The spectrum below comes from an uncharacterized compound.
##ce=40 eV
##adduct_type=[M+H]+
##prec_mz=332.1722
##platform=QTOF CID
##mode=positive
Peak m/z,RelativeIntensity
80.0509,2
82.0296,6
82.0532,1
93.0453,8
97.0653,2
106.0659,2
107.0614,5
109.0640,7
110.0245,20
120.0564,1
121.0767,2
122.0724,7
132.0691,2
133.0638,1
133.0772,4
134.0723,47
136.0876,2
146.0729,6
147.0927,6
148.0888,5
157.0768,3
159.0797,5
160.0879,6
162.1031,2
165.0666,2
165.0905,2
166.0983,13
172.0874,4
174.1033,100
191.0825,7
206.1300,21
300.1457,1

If [M+H]+ is correct, the neutral compound is 332.1722 - 1.0073 = 331.1649 Da.
Accurate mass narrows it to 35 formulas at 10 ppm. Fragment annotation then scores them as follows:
C16H21N5O3 +1.5 ppm, 100%
C10H22N9O2P +4.6 ppm, 98%
C14H20F3N5O +8.8 ppm, 91%
C11H19F2N9O -9.5 ppm, 93%
Parsimony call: C16H21N5O3 (+1.5 ppm, RDBE 9) beats C10H22N9O2P, which covers the fragments equally but needs more heteroatom kinds.
Annotated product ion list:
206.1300 C11H16N3O+, loss of C5H6N2O2
174.1033 C10H12N3+, loss of C6H10N2O3
166.0983 C8H12N3O+, loss of C8H10N2O2
134.0723 C7H8N3+, loss of C9H14N2O3
110.0245 C5H4NO2+, loss of C11H18N4O
Q: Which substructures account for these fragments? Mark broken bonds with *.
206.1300 *CC1CC(OC)CN1c1cc(C)ncn1
174.1033 *CC1CC(*)CN1c1cc(C)ncn1
166.0983 *C(CN(*)c1cc(C)ncn1)OC
110.0245 *C(=O)c1cc(C)no1
Answer: C16H21N5O3, COC1CC(CNC(=O)c2cc(C)no2)N(c2cc(C)ncn2)C1
